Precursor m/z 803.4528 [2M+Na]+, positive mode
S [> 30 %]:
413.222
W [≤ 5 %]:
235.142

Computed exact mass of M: 390.2319. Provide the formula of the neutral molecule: C22H31FN2O3. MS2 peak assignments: 413.222 C22H31FN2NaO3+. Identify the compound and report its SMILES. CC(C)(C)C(=O)N1CCCC(C(=O)NC2(c3ccc(F)cc3)CCOCC2)C1. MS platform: Bruker timsTOF Pro 2. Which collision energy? 60 eV. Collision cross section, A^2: 267.8.
